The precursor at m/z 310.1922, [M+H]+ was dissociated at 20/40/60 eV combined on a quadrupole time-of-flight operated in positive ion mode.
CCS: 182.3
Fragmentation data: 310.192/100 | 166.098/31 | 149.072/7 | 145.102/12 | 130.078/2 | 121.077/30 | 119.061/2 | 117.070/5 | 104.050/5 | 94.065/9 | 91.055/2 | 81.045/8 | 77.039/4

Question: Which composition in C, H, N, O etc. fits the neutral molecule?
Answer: C19H23N3O
Question: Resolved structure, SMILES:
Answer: CC1CCC(NC(=O)C2CCn3cncc3C2)c2ccccc21
